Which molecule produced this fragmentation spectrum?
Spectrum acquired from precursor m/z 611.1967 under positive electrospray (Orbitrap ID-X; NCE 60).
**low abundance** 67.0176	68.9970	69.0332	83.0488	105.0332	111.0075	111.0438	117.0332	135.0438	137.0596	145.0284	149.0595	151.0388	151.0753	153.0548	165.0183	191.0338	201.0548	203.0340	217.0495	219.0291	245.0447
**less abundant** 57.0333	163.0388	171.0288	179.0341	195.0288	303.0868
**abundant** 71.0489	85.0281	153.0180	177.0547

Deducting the [M+H]+ adduct from the precursor gives 611.1967 - 1.0073 = 610.1894 Da.
Got 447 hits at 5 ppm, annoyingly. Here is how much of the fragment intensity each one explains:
C26H36F2O12S -0.2 ppm, 100%
C26H30N10O4S2 +0.2 ppm, 100%
C22H27FN10O10 -0.2 ppm, 100%
C28H34O15 -0.6 ppm, 100%
Fragment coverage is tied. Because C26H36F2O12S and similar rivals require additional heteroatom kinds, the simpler C28H34O15 is chosen (-0.6 ppm; RDBE 12).
Explained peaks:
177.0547 C10H9O3+, loss of C18H26O12
171.0288 C7H7O5+, loss of C21H28O10
153.0180 C7H5O4+, loss of C21H30O11
85.0281 C4H5O2+, loss of C24H30O13
71.0489 C4H7O+, loss of C24H28O14
Candidate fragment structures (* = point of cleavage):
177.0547 *C(=O)CC(*)c1ccc(OC)c(O)c1
85.0281 *C(C)C(O)C(*)O
Pathway, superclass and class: Shikimates and Phenylpropanoids > Flavonoids > Flavanones
Family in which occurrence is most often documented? Rutaceae
Compound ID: hesperidin; molecular formula C28H34O15; SMILES COc1ccc(C2CC(=O)c3c(O)cc(OC4OC(COC5OC(C)C(O)C(O)C5O)C(O)C(O)C4O)cc3O2)cc1O
